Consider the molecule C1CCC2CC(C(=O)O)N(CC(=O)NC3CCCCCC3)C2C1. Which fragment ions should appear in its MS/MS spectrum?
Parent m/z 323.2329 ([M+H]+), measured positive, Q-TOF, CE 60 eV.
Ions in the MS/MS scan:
mz,intensity,formula
182.1191,379,C10H16NO2+
154.1234,217,C9H16NO+
136.1128,999,C9H14N+
124.1130,95,C8H14N+
119.0865,176,C9H11+
109.1019,466,C8H13+
108.0813,136,C7H10N+
107.0860,129,C8H11+
95.0861,255,C7H11+
94.0657,118,C6H8N+
93.0705,116,C7H9+
91.0547,290,C7H7+
88.0395,315,C3H6NO2+
81.0704,375,C6H9+
79.0548,351,C6H7+
77.0388,110,C6H5+
CCS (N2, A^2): 184.9
